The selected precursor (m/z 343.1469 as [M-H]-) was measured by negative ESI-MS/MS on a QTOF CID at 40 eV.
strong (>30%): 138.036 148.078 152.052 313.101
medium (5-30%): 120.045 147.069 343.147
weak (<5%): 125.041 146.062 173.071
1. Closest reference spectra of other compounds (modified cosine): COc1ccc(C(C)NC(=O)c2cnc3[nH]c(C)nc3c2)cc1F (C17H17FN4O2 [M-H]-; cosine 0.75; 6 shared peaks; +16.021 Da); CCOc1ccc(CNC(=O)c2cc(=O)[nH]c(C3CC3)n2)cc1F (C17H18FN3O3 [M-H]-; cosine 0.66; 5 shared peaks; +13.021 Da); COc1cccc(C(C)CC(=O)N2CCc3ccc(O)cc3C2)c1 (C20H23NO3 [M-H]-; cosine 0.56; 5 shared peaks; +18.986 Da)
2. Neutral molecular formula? C19H21FN2O3
3. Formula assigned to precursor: C19H20FN2O3-
4. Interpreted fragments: 313.101 C17H14FN2O3-; 152.052 C8H7FNO-; 147.069 C9H9NO-
5. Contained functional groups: amide; methoxy; benzene ring; pyridine; aryl fluoride
6. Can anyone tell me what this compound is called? N-[1-(3-fluoro-4-methoxyphenyl)ethyl]-2-oxo-1,2,5,6,7,8-hexahydroquinoline-3-carboxamide
7. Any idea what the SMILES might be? COc1ccc(C(C)NC(=O)c2cc3c([nH]c2=O)CCCC3)cc1F
